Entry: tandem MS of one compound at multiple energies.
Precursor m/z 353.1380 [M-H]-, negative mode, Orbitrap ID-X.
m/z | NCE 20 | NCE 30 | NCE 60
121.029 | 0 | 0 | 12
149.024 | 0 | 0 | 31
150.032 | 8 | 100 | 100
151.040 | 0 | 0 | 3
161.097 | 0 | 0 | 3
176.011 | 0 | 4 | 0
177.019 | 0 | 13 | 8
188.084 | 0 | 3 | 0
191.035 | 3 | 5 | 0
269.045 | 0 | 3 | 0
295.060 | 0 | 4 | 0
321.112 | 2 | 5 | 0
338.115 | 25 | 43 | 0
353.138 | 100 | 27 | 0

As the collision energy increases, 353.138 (C21H21O5-) gives way to 150.032 (C8H6O3-) as the dominant ion.
Best-fit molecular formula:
C21H22O5
Q: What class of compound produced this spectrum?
Chalcones and dihydrochalcones
Biosynthesis-based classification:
Shikimates and Phenylpropanoids; Flavonoids; Chalcones
Which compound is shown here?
Licochalcone D
Annotation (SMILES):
COc1c(C=CC(=O)c2ccc(O)c(CC=C(C)C)c2)ccc(O)c1O
